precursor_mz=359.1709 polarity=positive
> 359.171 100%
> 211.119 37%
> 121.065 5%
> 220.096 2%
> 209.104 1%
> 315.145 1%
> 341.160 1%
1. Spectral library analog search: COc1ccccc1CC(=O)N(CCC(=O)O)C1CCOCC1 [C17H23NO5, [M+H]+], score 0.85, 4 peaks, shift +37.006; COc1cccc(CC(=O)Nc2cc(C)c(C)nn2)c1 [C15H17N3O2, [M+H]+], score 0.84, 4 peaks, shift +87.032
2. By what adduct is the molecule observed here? [M+H]+
3. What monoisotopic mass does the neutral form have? 358.1641
4. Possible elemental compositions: C13H23ClN8O2 (+1.0 ppm), C18H22N4O4 (-1.3 ppm), C11H27FN6O2S2 (+4.3 ppm); 33 CHNOPSFCl formulas within 5 ppm
5. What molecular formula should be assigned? C18H22N4O4
6. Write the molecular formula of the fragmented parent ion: C18H23N4O4+
7. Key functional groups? amide, methoxy, benzene ring, morpholine
8. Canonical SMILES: COc1cccc(CC(=O)Nc2cnn(C)c(=O)c2N2CCOCC2)c1
9. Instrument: Orbitrap ID-X
10. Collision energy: 20% (normalized)
